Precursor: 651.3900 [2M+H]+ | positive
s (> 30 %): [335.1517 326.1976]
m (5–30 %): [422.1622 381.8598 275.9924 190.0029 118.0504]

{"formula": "C18H23N5O", "fragments": "326.1976 C18H24N5O+", "instrument": "Bruker timsTOF Pro 2", "collision_energy": "40 eV", "ccs": "254.6"}
